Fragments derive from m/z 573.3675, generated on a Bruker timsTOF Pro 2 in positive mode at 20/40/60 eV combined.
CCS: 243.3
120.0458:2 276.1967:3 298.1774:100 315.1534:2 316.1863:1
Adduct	[2M+Na]+
Formula	C17H25NO2
Precursor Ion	C34H50N2NaO4+
Groups	amide; alcohol; benzene ring
Smiles	Cc1cccc(CC(=O)NCC(O)C2CCCCC2)c1
